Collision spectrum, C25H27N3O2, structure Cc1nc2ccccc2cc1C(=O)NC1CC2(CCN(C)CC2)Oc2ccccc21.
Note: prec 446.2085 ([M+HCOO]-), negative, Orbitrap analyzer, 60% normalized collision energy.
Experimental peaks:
# INTENSE
183.056, 44.998, 246.091
# MODERATE
118.029, 142.065, 41.998, 182.047, 93.034, 272.071, 289.098
